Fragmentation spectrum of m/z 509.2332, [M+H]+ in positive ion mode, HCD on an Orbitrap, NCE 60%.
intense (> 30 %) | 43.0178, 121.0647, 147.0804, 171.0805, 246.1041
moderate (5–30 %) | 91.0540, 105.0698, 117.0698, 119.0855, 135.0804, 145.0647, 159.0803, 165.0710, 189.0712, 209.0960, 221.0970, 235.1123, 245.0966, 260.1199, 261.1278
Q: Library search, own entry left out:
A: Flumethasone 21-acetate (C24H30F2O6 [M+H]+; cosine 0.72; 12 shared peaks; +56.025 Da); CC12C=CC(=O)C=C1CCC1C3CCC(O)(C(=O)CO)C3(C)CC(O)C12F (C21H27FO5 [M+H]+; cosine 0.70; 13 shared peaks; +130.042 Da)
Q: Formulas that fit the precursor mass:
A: C28H35F3O3S (0.0 ppm), C21H43F2O5PS2 (+0.3 ppm), C28H33ClF4N2 (-1.8 ppm), C17H32F4N6O7 (-1.8 ppm), C27H34F2O7 (-2.6 ppm); 159 CHNOPSFCl formulas within 5 ppm
Q: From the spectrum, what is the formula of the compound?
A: C27H34F2O7
Q: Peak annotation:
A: 165.0710 C10H10FO+, 159.0803 C11H11O+, 147.0804 C10H11O+, 145.0647 C10H9O+, 135.0804 C9H11O+, 121.0647 C8H9O+, 91.0540 C7H7+, 43.0178 C2H3O+
Q: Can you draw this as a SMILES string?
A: CCCC(=O)OC1(C(=O)COC(C)=O)CCC2C3CC(F)C4=CC(=O)C=CC4(C)C3(F)C(O)CC21C
Q: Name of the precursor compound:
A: difluprednate
